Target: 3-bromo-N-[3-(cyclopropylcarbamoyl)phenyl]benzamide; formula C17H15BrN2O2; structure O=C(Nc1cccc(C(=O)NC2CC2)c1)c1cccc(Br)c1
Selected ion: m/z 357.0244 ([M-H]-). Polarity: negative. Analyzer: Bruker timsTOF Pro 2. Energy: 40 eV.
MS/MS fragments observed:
# BIG PEAKS [over 30%]
78.9199 201.0667
# MID-SIZE PEAKS [5 to 30%]
118.0293 357.0248
# SMALL PEAKS [up to 5%]
174.0560
CCS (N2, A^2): 182.8
